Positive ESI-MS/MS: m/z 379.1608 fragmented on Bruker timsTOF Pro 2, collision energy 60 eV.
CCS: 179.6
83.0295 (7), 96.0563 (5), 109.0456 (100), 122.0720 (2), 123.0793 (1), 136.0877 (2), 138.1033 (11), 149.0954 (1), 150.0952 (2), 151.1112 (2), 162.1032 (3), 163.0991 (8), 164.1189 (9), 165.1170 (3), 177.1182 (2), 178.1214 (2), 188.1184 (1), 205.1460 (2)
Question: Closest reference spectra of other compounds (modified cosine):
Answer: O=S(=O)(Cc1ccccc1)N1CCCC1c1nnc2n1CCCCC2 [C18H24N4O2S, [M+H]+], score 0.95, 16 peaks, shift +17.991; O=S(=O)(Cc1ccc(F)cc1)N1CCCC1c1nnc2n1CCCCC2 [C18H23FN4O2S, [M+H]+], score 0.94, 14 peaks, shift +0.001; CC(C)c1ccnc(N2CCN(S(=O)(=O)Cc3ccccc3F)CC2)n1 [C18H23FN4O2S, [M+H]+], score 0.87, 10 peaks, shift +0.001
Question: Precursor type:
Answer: [M+H]+
Question: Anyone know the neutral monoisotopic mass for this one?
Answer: 378.1526
Question: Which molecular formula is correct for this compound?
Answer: C18H23FN4O2S
Question: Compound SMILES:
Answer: C1(c2nnc3n2CCCCC3)CCCN1S(=O)(=O)Cc1ccccc1F
